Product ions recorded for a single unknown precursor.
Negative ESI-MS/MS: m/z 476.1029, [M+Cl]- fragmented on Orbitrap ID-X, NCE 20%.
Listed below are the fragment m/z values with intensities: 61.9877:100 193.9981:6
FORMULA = C20H22F3N3O3S
RDBE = 10
SMILES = c1ccccc1N1CCN(S(=O)(=O)CCNC(=O)c2ccccc2C(F)(F)F)CC1
